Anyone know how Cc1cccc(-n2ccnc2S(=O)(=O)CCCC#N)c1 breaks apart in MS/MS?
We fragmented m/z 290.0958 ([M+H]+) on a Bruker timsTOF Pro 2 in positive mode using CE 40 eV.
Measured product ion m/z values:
1) 146.0608, int 999
2) 159.0925, int 911 C10H11N2+
3) 118.0656, int 488
4) 177.0488, int 465 C9H9N2S+
5) 158.0844, int 339 C10H10N2+
6) 131.0736, int 315
7) 162.0253, int 254 C8H6N2S+
8) 119.0732, int 230
9) 117.0582, int 222
10) 157.0771, int 173 C10H9N2+
11) 130.0656, int 164
12) 205.0433, int 158 C10H9N2OS+
13) 132.0812, int 136
14) 176.0409, int 88 C9H8N2S+
15) 91.0556, int 86 C7H7+
Ion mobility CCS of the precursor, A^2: 158.4
